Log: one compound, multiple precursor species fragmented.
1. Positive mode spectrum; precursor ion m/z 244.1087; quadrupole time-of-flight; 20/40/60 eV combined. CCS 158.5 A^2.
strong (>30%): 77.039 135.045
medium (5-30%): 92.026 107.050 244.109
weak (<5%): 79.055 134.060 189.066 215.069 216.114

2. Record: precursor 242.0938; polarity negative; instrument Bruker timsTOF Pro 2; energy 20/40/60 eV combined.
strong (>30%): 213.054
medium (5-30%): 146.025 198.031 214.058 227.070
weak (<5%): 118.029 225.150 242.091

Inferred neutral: 243.1014 from 244.1087 as [M+H]+, 243.1011 from 242.0938 as [M-H]-
1. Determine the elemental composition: C13H13N3O2
2. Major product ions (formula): from the [M-H]- precursor, 227.070 C12H9N3O2-, 213.054 C11H7N3O2-, 198.031 C10H4N3O2-
3. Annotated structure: CCNc1oc(-c2ccc(OC)cc2)nc1C#N
4. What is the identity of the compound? 5-(ethylamino)-2-(4-methoxyphenyl)-1,3-oxazole-4-carbonitrile
